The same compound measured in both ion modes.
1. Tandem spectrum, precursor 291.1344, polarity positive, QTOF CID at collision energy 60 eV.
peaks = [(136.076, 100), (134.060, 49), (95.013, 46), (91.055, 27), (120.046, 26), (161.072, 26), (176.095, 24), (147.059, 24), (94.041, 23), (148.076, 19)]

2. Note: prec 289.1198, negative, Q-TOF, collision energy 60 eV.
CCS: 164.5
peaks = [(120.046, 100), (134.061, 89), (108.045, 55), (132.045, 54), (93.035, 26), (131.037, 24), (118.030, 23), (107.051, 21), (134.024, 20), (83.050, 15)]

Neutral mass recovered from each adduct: 290.1271 from 291.1344 as [M+H]+; 290.1271 from 289.1198 as [M-H]-.
- What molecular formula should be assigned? C15H18N2O4
- Fragment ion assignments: from the [M-H]- precursor, 134.061 C8H8NO-; 132.045 C8H6NO-; 120.046 C7H6NO-; 108.045 C6H6NO-; 93.035 C6H5O-
- Translate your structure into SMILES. c1c(O)cccc1N1CCN(C(=O)C2(C(=O)O)CC2)CC1
